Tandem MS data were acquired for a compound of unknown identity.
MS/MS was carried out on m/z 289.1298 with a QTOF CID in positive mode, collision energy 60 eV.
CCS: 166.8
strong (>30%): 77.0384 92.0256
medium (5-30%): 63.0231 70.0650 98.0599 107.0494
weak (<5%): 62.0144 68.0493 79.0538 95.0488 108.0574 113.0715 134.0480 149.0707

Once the [M+H]+ adduct is accounted for, M = 289.1298 - 1.0073 = 288.1225 Da.
29 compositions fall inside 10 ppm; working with C14H16N4O3 (+1.0 ppm; RDBE 9).
Product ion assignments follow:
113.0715 C5H9N2O+, loss of C9H8N2O2
107.0494 C7H7O+, loss of C7H10N4O2
98.0599 C5H8NO+, loss of C9H9N3O2
92.0256 C4H2N3+, loss of C10H15NO3
77.0384 C6H5+, loss of C8H12N4O3; phenyl
70.0650 C4H8N+, loss of C10H9N3O3; pyrrolinium (proline/pyrrolidine immonium)
63.0231 C5H3+, loss of C9H14N4O3
Match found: C14H16N4O3 / COc1cccc(-c2noc(NC3CCN(C)C3=O)n2)c1
